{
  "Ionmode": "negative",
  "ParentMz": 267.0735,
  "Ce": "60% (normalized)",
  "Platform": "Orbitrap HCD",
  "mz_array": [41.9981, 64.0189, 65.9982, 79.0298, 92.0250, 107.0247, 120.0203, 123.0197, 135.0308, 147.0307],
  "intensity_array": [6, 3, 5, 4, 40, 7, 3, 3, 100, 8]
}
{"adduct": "[M-H]-", "candidate_formulas": "C10H12N4O5 (0.0 ppm), C11H16N4S2 (-3.2 ppm), C12H19Cl2FO (+4.0 ppm), C11H19ClFO2P (+4.7 ppm), C5H12F4N4O4 (+4.9 ppm); 15 CHNOPSFCl formulas within 5 ppm", "formula": "C10H12N4O5", "class": "Nucleosides, nucleotides, and analogues > Pyrazolo3,4-dpyrimidine glycosides", "groups": "alcohol; pyrazole; pyrimidine", "smiles": "C(O)C1OC(n2ncc3c(O)ncnc32)C(O)C1O"}
